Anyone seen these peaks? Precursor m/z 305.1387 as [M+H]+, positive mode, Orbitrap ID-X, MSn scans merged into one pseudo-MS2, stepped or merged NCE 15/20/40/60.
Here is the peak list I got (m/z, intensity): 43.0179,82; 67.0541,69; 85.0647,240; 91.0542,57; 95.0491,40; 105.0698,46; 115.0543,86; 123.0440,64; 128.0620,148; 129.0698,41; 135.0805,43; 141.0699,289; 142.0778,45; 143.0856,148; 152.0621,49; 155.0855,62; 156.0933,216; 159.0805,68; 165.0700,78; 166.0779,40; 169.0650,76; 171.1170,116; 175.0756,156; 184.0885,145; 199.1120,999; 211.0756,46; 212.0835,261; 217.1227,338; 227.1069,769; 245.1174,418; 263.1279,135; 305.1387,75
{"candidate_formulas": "C10H20N6O3S (-1.1 ppm), C17H20O5 (+1.2 ppm), C10H17F5N4O (-2.7 ppm); 19 CHNOPSFCl formulas within 5 ppm", "formula": "C17H20O5", "precursor_ion": "C17H21O5+", "rdbe": "8", "class": "Organoheterocyclic compounds / Naphthofurans", "np_class": "Terpenoids / Sesquiterpenoids / Eremophilane sesquiterpenoids", "smiles": "CC(=O)OC1c2c(C)coc2C(=O)C23OC2CCC(C)C13C", "name": "1,10-Epoxydecompositin"}
